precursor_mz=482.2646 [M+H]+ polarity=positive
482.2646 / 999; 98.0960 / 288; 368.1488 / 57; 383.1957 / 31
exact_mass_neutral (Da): 481.2577. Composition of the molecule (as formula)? C27H35N3O5. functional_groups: amide, methoxy, tertiary amine, benzene ring, piperidine. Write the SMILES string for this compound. CCC(=O)N1CCOc2c(cc(-c3cc(OC)cc(OC)c3)cc2C(=O)NC2CCCN(C)C2)C1. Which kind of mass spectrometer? Orbitrap ID-X. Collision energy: NCE 20.
